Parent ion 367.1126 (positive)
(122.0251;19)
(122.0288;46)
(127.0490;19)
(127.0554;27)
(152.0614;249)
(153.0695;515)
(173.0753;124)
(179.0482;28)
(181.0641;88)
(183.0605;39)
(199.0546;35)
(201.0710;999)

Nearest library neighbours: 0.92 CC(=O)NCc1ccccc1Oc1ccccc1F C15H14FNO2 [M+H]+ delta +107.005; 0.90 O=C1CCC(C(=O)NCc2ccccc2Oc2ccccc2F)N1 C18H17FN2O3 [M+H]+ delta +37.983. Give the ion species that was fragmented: [M+H]+. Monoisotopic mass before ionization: 366.1050. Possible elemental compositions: C17H19FN2O4S (+1.0 ppm), C18H12F2N6O (+3.4 ppm), C13H20F5O4P (+9.3 ppm); 127 CHNOPSFCl formulas within 10 ppm. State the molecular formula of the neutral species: C17H19FN2O4S. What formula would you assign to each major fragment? 201.0710 C13H10FO+, 183.0605 C13H8F+, 181.0641 C5H13N2O3S+, 153.0695 C4H13N2O2S+, 152.0614 C4H12N2O2S+, 122.0288 C3H8NO2S+. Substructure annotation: amide, sulfonamide, benzene ring, aryl fluoride. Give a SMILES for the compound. c1cc(Oc2ccc(CNC(=O)CN(C)S(C)(=O)=O)cc2)ccc1F. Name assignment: N-{[4-(4-fluorophenoxy)phenyl]methyl}-2-(N-methylmethanesulfonamido)acetamide. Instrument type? Bruker timsTOF Pro 2. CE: 20/40/60 eV combined. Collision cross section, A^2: 183.4.
